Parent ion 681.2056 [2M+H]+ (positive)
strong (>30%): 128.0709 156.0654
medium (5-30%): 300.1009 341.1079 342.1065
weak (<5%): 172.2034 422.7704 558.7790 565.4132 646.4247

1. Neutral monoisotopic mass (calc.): 340.0990
2. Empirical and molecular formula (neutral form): C16H18ClFN2O3
3. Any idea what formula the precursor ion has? C32H37Cl2F2N4O6+
4. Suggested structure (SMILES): CC(=O)N1CC(O)CC1C(=O)N1CCc2c(Cl)cc(F)cc2C1
5. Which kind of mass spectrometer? Bruker timsTOF Pro 2
6. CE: 40 eV
7. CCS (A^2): 229.1
